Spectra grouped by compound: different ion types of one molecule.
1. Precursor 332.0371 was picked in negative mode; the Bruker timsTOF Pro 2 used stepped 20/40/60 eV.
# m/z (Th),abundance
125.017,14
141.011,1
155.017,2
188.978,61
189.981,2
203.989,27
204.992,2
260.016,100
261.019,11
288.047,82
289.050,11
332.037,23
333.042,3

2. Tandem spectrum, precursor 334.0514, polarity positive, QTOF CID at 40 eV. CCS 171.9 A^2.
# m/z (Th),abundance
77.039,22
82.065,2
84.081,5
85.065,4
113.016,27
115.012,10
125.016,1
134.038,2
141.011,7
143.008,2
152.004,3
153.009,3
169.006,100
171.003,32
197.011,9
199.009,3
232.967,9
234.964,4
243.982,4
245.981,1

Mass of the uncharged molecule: 333.0444 from 332.0371 as [M-H]-, 333.0441 from 334.0514 as [M+H]+.
Question: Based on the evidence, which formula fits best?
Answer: C13H16ClNO5S
Question: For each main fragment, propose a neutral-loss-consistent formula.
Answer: from the [M-H]- precursor, 288.047 C12H15ClNO3S-, 260.016 C10H11ClNO3S-, 203.989 C7H7ClNO2S-, 188.978 C7H6ClO2S-, 125.017 C7H6Cl-
Question: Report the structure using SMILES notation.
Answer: Cc1c(Cl)cc(S(=O)(=O)N2CCC(O)C2C)cc1C(=O)O
